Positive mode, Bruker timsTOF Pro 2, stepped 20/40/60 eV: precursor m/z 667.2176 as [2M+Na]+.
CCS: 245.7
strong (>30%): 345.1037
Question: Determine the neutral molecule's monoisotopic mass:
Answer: 322.1140
Question: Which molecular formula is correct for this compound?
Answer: C19H18N2OS
Question: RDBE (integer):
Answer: 12
